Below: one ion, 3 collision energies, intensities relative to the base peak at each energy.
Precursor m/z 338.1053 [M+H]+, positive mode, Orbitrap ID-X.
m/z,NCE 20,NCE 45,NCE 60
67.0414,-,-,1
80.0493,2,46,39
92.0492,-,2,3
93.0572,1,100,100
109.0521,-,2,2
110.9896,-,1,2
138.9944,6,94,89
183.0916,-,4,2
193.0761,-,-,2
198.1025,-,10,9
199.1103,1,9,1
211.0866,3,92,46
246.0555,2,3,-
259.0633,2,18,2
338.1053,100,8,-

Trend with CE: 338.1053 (C19H17ClN3O+) dominant early, 93.0572 (C6H7N+) dominant late.
FORMULA	C19H16ClN3O
SMILES	O=C(Nc1cccc(NCc2ccncc2)c1)c1ccccc1Cl
